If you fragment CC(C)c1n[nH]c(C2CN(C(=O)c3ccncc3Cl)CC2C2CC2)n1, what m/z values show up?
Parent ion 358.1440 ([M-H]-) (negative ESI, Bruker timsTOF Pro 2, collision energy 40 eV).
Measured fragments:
# S [> 30 %]
190.1354 [C11H16N3-] 358.1449 [C18H21ClN5O-]
# M [5–30 %]
123.0798 [C8H11O-] 174.1041 [C10H12N3-] 188.1192 [C11H14N3-] 202.1355 [C12H16N3-] 217.1466 [C12H17N4-] 245.1414 [C13H17N4O-] 342.1133 [C17H17ClN5O-]
# W [≤ 5 %]
111.9952 [C5H3ClN-] 149.0956 177.0777 [C8H9N4O-]
CCS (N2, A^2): 189.4
